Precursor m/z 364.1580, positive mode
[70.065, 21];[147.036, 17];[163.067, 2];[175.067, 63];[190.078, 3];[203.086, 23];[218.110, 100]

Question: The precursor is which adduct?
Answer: [M+H]+
Question: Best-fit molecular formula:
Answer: C20H18FN5O
Question: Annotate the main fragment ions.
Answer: 218.110 C12H13FN3+, 175.067 C10H8FN2+, 70.065 C4H8N+
Question: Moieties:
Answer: tertiary amine; aniline nitrogen; nitrile; benzene ring; piperazine; pyrimidine; aryl fluoride
Question: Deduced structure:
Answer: C1CN(c2ccc(C#N)cc2F)CCN1Cc1nc2ccccc2c(=O)[nH]1
Question: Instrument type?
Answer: Bruker timsTOF Pro 2
Question: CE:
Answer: 40 eV
Question: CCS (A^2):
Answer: 192.8
